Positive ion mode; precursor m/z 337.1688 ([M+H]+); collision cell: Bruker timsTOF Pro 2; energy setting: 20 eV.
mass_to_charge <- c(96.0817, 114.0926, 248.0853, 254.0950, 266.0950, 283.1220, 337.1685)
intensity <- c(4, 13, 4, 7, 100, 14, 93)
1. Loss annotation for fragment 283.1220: C4H6
2. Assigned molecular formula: C18H25ClN2O2
3. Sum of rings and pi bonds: 7
4. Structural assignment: O=C(Cc1ccc(Cl)cc1)N1CCC(CO)(NCC2CC2)CC1
5. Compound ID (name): 2-(4-chlorophenyl)-1-{4-[(cyclopropylmethyl)amino]-4-(hydroxymethyl)piperidin-1-yl}ethan-1-one
